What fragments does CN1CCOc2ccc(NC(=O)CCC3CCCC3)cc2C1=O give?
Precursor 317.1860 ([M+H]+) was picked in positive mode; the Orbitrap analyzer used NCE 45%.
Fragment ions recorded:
# over 30%
317.1859 193.0971 108.0442 79.0540
# 5 to 30%
258.1489 136.0756 136.0392 134.0598 107.0854 72.0443 58.0650 55.0541
